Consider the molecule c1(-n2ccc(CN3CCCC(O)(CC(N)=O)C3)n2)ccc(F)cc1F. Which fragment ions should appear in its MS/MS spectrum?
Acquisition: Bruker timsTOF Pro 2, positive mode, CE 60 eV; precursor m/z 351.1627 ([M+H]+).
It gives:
weak (0-5%) | 148.032, 119.030
medium (5-30%) | 192.050, 173.052, 164.031, 152.032, 146.040, 139.036, 126.032, 120.025, 113.020, 96.081
strong (30-100%) | 193.058, 166.047, 153.039, 140.031
CCS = 180.1
